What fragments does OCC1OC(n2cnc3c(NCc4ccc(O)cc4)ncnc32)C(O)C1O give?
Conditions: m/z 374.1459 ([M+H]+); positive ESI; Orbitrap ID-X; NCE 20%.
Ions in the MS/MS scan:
136.0618 18 C5H6N5+
148.0618 3 C6H6N5+
242.1038 100 C12H12N5O+
374.1459 19 C17H20N5O5+
